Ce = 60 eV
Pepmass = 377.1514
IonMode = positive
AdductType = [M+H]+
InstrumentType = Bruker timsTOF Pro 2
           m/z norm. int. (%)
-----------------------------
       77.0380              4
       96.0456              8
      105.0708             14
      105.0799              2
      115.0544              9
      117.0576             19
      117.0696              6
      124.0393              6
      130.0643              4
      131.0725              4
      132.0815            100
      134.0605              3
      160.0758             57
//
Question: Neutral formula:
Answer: C22H20N2O4
Question: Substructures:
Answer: amide; lactam; benzene ring; furan
Question: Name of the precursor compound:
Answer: N-[1-(2-oxo-2,3-dihydro-1H-indol-5-yl)ethyl]-3-(phenoxymethyl)furan-2-carboxamide
Question: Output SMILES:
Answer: CC(NC(=O)c1occc1COc1ccccc1)c1ccc2c(c1)CC(=O)N2
